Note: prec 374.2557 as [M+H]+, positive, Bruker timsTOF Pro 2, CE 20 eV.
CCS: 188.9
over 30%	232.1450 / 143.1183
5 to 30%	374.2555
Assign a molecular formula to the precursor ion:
C20H32N5O2+
m/z 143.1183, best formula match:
C7H15N2O+
Which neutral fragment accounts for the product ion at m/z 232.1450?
C7H14N2O
So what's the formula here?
C20H31N5O2
Substructures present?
amide, tertiary amine, urea, pyridine, piperidine
Identify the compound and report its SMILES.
CNC(=O)C1CCCN(C(=O)NCC2CCN(Cc3ccncc3)CC2)C1
